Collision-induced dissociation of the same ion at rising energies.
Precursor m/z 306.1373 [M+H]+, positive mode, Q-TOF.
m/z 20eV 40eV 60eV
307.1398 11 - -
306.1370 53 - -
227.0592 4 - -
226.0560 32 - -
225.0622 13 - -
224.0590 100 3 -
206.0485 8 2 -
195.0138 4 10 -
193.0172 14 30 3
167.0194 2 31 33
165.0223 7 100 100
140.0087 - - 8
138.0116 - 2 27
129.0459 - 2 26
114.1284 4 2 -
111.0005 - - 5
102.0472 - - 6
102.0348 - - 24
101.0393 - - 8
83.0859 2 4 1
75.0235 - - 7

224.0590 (C10H11ClN3O+) rules the low-energy spectrum, and 165.0223 (C8H6ClN2+) rules the high-energy one.
fragments	224.0590 C10H11ClN3O+; 193.0172 C9H6ClN2O+; 165.0223 C8H6ClN2+; 102.0348 C7H4N+
formula	C16H20ClN3O
smiles	CN(C(=O)Cc1n[nH]c2c(Cl)cccc12)C1CCCCC1
name	2-(7-chloro-1H-indazol-3-yl)-N-cyclohexyl-N-methylacetamide
